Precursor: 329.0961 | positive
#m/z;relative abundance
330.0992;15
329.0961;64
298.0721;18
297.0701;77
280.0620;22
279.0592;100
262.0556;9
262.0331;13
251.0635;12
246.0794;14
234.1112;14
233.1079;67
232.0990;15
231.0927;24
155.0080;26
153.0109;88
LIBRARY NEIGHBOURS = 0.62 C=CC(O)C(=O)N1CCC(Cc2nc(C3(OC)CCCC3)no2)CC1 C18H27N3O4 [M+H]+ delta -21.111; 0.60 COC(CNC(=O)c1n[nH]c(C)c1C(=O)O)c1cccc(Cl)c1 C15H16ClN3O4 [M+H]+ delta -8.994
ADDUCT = [M+H]+
NEUTRAL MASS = 328.0882
CANDIDATE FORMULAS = C17H16N2O3S (+2.0 ppm), C14H20N2O3S2 (-8.3 ppm), C14H12N6O4 (-9.7 ppm); 79 CHNOPSFCl formulas within 10 ppm
FORMULA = C17H16N2O3S
FRAGMENTS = 297.0701 C16H13N2O2S+; 279.0592 C16H11N2OS+; 251.0635 C15H11N2S+
GROUPS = methoxy; aniline nitrogen; sulfonamide; benzene ring; pyridine
SMILES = COCc1cccc(NS(=O)(=O)c2cccc3ncccc23)c1
INSTRUMENT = Bruker timsTOF Pro 2
COLLISION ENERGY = 20 eV
CCS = 167.4
